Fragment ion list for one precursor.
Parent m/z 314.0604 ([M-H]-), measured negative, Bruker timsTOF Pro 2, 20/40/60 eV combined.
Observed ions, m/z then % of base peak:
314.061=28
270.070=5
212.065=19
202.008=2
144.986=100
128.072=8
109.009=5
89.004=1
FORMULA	C14H15ClFNO4
SMILES	O=C(O)C1CCCN(C(=O)COc2ccc(F)c(Cl)c2)C1
